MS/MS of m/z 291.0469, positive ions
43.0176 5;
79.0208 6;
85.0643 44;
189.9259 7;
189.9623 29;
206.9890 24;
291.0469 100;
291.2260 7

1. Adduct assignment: [M+H]+
2. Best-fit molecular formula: C10H14N2O4S2
3. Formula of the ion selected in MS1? C10H15N2O4S2+
4. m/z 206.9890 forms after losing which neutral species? C5H8O
5. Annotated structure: CC1(NC(=O)c2csc(S(N)(=O)=O)c2)CCOC1
6. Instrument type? Orbitrap ID-X
7. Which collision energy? 20% (normalized)
